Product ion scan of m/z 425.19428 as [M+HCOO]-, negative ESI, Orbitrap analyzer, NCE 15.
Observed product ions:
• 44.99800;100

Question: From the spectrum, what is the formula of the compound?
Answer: C20H24N6O2
Question: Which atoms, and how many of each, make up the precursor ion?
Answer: C21H25N6O4-
Question: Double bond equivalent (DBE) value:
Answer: 12
Question: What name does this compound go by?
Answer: 1,7-dimethyl-4-oxo-N-{[1-(pyridin-4-yl)piperidin-4-yl]methyl}-1H,4H,7H-pyrazolo[3,4-b]pyridine-5-carboxamide
Question: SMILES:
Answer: Cn1cc(C(=O)NCC2CCN(c3ccncc3)CC2)c(=O)c2cnn(C)c21
